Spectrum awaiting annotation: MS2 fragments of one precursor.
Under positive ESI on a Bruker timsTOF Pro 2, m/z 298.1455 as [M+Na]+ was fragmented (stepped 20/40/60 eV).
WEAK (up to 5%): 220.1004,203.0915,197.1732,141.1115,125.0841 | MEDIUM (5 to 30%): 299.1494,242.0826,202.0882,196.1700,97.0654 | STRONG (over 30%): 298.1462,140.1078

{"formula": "C13H25NO3S", "smiles": "CC1(C)CC1C(=O)N(CCS(C)(=O)=O)C(C)(C)C", "name": "N-tert-butyl-N-(2-methanesulfonylethyl)-2,2-dimethylcyclopropane-1-carboxamide"}
